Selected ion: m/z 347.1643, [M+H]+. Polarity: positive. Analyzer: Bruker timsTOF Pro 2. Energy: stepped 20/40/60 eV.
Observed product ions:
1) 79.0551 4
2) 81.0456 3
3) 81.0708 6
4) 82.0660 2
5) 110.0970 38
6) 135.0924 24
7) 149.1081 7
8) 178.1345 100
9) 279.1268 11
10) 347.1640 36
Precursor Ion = C18H24ClN4O+
Fragments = 279.1268 C15H20ClN2O+, 178.1345 C10H16N3+, 149.1081 C9H13N2+, 135.0924 C8H11N2+, 110.0970 C7H12N+, 81.0708 C6H9+, 79.0551 C6H7+
Formula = C18H23ClN4O
Name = N-(2-chlorophenyl)-3-{4-[(1H-pyrazol-1-yl)methyl]piperidin-1-yl}propanamide
Smiles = O=C(CCN1CCC(Cn2cccn2)CC1)Nc1ccccc1Cl
